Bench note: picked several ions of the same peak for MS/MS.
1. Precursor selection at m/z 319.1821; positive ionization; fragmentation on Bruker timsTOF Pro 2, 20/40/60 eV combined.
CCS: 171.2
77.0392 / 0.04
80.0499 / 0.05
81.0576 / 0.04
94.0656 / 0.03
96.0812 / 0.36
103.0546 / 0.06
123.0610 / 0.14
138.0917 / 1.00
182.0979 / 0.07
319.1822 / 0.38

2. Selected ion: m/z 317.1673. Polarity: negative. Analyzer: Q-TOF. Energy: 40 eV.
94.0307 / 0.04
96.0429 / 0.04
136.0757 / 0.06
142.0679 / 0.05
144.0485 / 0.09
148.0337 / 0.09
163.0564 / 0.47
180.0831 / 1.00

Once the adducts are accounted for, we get 318.1748 from 319.1821 as [M+H]+; 318.1746 from 317.1673 as [M-H]-.
Empirical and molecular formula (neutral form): C18H23FN2O2. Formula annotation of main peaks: from the [M-H]- precursor, 180.0831 C10H11FNO-, 163.0564 C10H8FO-, 148.0337 C9H5FO-, 136.0757 C8H10NO-. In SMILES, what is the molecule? Cc1noc(C)c1C(C)(C)NC(=O)CC(C)c1ccc(F)cc1.
